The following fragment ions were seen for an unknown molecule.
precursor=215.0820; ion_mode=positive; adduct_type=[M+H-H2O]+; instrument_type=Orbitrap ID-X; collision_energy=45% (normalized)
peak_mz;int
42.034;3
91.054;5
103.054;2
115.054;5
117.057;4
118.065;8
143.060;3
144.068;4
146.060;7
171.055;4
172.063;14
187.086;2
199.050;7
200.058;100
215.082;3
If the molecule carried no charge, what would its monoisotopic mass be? 232.0848. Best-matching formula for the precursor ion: C12H11N2O2+. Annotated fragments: 200.058 C11H8N2O2+, 199.050 C11H7N2O2+, 172.063 C10H8N2O+, 171.055 C10H7N2O+, 144.068 C9H8N2+, 143.060 C9H7N2+, 91.054 C7H7+. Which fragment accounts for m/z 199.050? C11H7N2O2+. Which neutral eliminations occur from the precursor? CH3 (a methyl radical) to 200.058. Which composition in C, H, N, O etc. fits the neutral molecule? C12H12N2O3. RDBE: 8. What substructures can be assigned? carboxylic acid, methoxy, benzene ring, pyrazole. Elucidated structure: O(C)c1ccccc1-c1nn(C)cc1C(=O)O. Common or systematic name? 3-(2-methoxyphenyl)-1-methyl-1H-pyrazole-4-carboxylic acid.
